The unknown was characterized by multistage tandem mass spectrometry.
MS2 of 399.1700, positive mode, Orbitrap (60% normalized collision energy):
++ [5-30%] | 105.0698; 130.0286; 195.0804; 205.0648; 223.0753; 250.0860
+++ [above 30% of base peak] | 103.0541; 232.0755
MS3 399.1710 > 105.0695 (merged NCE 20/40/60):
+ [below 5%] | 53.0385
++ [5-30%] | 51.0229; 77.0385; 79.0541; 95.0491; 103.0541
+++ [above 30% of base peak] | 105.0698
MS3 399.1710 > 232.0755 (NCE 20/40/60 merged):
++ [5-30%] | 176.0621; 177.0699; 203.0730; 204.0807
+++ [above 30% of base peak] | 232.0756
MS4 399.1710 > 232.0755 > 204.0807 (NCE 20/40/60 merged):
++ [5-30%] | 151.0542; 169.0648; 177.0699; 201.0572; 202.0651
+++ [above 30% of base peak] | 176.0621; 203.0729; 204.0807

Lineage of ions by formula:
C25H23N2O3+ -(C17H14N2O3)-> C8H9+
C25H23N2O3+ -(C9H13NO2)-> C16H10NO+ -(CO)-> C15H10N+
Question: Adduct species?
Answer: [M+H]+
Question: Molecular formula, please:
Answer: C25H22N2O3
Question: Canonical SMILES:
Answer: O=C(NCCc1ccccc1)C(Cc1ccccc1)N1C(=O)c2ccccc2C1=O
